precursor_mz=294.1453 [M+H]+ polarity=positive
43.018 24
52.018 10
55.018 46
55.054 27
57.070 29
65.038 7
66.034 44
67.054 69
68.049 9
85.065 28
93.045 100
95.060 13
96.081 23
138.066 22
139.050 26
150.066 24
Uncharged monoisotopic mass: 293.1376. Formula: C14H19N3O4. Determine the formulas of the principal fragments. 93.045 C5H5N2+; 85.065 C5H9O+; 67.054 C5H7+; 66.034 C4H4N+; 57.070 C4H9+; 55.054 C4H7+; 55.018 C3H3O+; 43.018 C2H3O+. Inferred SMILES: Cc1cc(C(=O)N(CCC(=O)O)CC2CCCO2)ncn1. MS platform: Orbitrap ID-X. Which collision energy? 60% (normalized).
